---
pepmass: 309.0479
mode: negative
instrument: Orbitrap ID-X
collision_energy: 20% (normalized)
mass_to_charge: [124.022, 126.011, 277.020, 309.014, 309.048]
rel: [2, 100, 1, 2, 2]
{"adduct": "[M-H]-", "neutral_mass": "310.0543", "candidate_formulas": "C14H15ClN2O2S (+2.9 ppm), C7H14F3N2O6P (+3.3 ppm), C8H17ClF2N2O4S (-4.5 ppm), C9H15N2O8P (-4.6 ppm); 44 CHNOPSFCl formulas within 5 ppm", "formula": "C14H15ClN2O2S", "smiles": "COC(CNC(=O)Nc1ccccc1Cl)c1ccsc1"}
